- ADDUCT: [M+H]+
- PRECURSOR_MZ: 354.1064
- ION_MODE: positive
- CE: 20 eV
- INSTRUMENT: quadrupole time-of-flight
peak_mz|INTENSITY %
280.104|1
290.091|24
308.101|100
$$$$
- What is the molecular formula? C16H14F3N3O3
- Product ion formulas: 308.101 C15H13F3N3O+; 290.091 C15H11F3N3+
- Please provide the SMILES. Cc1cc(C(=O)NC(Cc2ccccc2)C(=O)O)nc(C(F)(F)F)n1
